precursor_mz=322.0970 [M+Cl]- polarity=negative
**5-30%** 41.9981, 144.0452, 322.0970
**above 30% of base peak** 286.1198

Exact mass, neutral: 287.1270
Possible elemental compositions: C10H20F3N3OS (-1.1 ppm), C12H18FN3O4 (-1.9 ppm), C15H17N3O3 (+2.1 ppm), C12H24ClF2NS (-3.5 ppm), C13H22NO4P (-3.6 ppm); 13 CHNOPSFCl formulas within 5 ppm
Predicted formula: C15H17N3O3
Is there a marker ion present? 41.9981 = cyanate
What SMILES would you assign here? O=C(NCC(=O)NC(C)C)c1ccnc(-c2ccco2)c1
Instrument: Orbitrap ID-X
CE: merged NCE 15/20/60
